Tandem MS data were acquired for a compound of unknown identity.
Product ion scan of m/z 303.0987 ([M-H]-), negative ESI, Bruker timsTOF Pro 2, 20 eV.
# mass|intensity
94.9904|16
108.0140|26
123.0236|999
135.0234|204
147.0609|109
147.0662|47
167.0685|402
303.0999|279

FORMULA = C13H18F2N2O2S
SMILES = CCNS(=O)(=O)N1CCCC(c2cc(F)ccc2F)C1
